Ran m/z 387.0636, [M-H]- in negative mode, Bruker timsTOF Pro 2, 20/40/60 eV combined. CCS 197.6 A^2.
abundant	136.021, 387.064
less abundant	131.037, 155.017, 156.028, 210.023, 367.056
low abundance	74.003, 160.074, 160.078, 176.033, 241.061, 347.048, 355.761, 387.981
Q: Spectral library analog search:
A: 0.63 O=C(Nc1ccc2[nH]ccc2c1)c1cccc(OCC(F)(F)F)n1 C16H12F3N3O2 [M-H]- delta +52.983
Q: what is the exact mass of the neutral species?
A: 388.0705
Q: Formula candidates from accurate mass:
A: C16H15F3N2O4S (+1.1 ppm), C10H20N4O8S2 (-3.6 ppm), C10H20F3O10P (-9.6 ppm); 210 CHNOPSFCl formulas within 10 ppm
Q: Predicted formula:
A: C16H15F3N2O4S
Q: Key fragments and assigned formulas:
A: 367.056 C16H13F2N2O4S-, 210.023 C9H8NO3S-, 176.033 C7H5F3NO-, 155.017 C7H7O2S-, 131.037 C8H5NO-, 74.003 C5N-
Q: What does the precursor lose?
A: FH (hydrogen fluoride) to 367.056
Q: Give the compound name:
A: N-[(4-methanesulfonylphenyl)methyl]-6-(2,2,2-trifluoroethoxy)pyridine-2-carboxamide
Q: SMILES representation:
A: CS(=O)(=O)c1ccc(CNC(=O)c2cccc(OCC(F)(F)F)n2)cc1
